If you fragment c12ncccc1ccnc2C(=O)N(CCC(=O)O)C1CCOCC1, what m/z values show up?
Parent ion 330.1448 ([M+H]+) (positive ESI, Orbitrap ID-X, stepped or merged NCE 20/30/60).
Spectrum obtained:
129.045 = 13 / 131.060 = 38 / 147.055 = 100 / 174.066 = 17 / 228.077 = 10 / 246.087 = 42 / 258.124 = 14 / 330.145 = 17
